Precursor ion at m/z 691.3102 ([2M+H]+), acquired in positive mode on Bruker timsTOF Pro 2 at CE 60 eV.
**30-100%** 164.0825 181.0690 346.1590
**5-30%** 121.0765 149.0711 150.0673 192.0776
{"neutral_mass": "345.1511", "formula": "C18H23N3O2S", "precursor_ion": "C36H47N6O4S2+", "groups": "amide, thiophene", "smiles": "CCCc1sc(C(=O)N2CCc3nn(C)c(=O)cc3C2)cc1CC"}
